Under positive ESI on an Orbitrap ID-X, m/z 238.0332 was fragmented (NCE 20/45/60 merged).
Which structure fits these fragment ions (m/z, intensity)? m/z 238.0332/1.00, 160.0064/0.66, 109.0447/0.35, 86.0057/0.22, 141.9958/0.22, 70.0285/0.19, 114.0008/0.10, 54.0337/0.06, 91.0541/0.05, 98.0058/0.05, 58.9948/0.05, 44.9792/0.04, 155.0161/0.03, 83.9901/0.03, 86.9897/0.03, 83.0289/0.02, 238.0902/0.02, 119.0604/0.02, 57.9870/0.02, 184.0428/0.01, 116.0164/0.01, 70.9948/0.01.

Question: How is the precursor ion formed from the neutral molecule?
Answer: [M+H]+
Question: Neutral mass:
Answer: 237.0260
Question: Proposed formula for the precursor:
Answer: C11H9FNO2S+
Question: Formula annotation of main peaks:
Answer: 141.9958 C5H4NO2S+, 114.0008 C4H4NOS+, 109.0447 C7H6F+, 98.0058 C4H4NS+, 91.0541 C7H7+, 86.0057 C3H4NS+
Question: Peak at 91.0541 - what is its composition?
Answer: C7H7+
Question: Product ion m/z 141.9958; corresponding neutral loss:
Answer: C6H5F
Question: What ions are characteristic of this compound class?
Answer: 109.0447 = fluorobenzyl, 91.0541 = benzyl/tropylium
Question: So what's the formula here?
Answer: C11H8FNO2S
Question: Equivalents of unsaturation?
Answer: 8
Question: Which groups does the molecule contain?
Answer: carboxylic acid; benzene ring; thiazole; aryl fluoride
Question: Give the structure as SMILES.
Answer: c1nc(Cc2ccc(F)cc2)sc1C(=O)O
